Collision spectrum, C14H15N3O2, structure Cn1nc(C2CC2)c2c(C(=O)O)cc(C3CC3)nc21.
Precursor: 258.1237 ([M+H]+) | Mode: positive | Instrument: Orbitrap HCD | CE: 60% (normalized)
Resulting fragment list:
145.0759[449],
154.0648[456],
157.0759[533] C10H9N2+,
169.0759[536] C11H9N2+,
170.0709[462] C10H8N3+,
184.0867[451] C11H10N3+,
196.0867[605] C12H10N3+,
198.1024[999] C12H12N3+
